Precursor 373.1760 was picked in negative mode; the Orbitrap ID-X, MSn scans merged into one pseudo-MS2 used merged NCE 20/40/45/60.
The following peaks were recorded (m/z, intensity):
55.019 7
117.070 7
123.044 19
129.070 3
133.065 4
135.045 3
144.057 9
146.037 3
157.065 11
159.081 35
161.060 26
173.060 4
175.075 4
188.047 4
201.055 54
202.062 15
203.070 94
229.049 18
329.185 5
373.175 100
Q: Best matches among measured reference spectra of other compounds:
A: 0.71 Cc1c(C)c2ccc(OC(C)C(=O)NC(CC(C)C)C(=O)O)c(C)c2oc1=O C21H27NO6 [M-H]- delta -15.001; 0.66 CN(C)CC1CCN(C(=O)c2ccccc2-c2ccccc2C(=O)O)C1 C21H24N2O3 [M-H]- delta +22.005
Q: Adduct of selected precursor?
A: [M-H]-
Q: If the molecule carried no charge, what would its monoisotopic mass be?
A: 374.1842
Q: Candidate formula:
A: C20H26N2O5
Q: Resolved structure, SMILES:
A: Cc1c(CC(=O)NCCCN2CCOCC2)c(=O)oc2c(C)c(O)ccc12
